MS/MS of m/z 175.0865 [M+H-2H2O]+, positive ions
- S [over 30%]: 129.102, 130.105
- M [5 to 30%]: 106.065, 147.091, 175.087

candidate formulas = C10H14N2O3 (-0.4 ppm), C8H16F2N2S (+0.6 ppm), C5H15ClN6O (+3.6 ppm)
formula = C10H14N2O3
fragments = 147.091 C9H11N2+; 106.065 C7H8N+
smiles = Cn1cc(C(=O)O)c(C2CCOCC2)n1
instrument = Orbitrap ID-X
collision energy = 30% (normalized)
